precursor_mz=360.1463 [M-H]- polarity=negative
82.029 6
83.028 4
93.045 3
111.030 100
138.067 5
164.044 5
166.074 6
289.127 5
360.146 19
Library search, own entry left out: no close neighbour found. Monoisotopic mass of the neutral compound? 361.1539. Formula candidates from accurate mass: C20H19N5O2 (-0.8 ppm), C10H25F2N7OS2 (+1.6 ppm), C14H24ClF4N3O (-2.3 ppm), C18H18F3N5 (+5.9 ppm), C16H25ClFN3O3 (-9.1 ppm); 63 CHNOPSFCl formulas within 10 ppm. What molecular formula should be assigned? C20H19N5O2. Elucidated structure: NC(=O)c1cn(C2CN(C(=O)C(c3ccccc3)c3ccccc3)C2)nn1. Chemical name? 1-[1-(2,2-diphenylacetyl)azetidin-3-yl]-1H-1,2,3-triazole-4-carboxamide. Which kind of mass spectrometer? Bruker timsTOF Pro 2. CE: 20/40/60 eV combined. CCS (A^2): 190.0.
